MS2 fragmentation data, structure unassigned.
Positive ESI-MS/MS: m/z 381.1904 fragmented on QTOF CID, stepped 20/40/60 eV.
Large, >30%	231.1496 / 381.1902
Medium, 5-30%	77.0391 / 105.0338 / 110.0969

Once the [M+H]+ adduct is accounted for, M = 381.1904 - 1.0073 = 380.1831 Da.
formula_candidates=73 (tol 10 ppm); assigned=C19H23F3N4O; error=+1.9 ppm; rdbe=9
My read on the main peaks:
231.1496 C14H19N2O+, loss of C5H5F3N2
110.0969 C7H12N+, loss of C12H12F3N3O
105.0338 C7H5O+, loss of C12H19F3N4; benzoyl
77.0391 C6H5+, loss of C13H19F3N4O; phenyl
Rough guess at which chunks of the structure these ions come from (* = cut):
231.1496 *CN1CCCC(CNC(=O)c2ccccc2)C1
110.0969 *CC1CCCN(C*)C1
105.0338 *C(=O)c1ccccc1
77.0391 *c1ccccc1
Record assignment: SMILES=O=C(NCC1CCCN(Cc2nccn2CC(F)(F)F)C1)c1ccccc1; formula=C19H23F3N4O
